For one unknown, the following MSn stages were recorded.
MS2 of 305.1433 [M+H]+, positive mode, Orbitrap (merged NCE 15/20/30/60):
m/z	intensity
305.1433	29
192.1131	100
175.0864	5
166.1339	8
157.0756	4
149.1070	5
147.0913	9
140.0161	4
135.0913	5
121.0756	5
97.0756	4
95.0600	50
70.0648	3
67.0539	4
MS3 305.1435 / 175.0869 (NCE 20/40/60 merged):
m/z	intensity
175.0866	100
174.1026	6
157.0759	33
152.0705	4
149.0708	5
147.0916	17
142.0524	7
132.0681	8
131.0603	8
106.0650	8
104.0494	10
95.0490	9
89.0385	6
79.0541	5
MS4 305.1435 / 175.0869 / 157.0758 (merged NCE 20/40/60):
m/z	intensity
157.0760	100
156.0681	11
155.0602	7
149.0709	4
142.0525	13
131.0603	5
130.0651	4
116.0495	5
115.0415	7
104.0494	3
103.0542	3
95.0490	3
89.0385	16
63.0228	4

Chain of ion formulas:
C15H21N4OS+, minus C5H10N2S gives C10H11N2O+, minus H2O gives C10H9N2+
FORMULA: C15H20N4OS
SMILES: c1(C2CCCN(C(=O)Nc3cscc3C)C2)ccn(C)n1
